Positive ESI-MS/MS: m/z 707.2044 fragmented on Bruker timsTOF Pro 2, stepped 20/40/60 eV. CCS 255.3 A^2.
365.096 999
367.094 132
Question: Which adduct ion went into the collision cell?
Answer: [2M+Na]+
Question: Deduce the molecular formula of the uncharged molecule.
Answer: C15H22N2O3S2
Question: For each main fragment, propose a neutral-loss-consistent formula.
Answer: 365.096 C15H22N2NaO3S2+
Question: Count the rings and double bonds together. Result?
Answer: 6
